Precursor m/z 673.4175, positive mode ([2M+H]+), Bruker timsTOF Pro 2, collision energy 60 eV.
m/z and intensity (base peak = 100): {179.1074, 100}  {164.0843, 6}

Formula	C18H28N2O4
Smiles	COc1cc(C)c(C(C)NC(=O)NC2CCC(O)CC2)cc1OC
